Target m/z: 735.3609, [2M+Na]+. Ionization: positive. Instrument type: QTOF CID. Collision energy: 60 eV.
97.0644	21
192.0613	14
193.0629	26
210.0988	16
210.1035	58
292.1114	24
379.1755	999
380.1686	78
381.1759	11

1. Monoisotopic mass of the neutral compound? 356.1848
2. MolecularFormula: C19H24N4O3
3. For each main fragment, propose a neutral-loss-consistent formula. 210.1035 C13H12N3+
4. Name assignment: N-[(1-cyclopropyl-1H-1,3-benzodiazol-2-yl)methyl]-4-(morpholin-4-yl)-4-oxobutanamide
5. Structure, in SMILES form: O=C(CCC(=O)N1CCOCC1)NCc1nc2ccccc2n1C1CC1
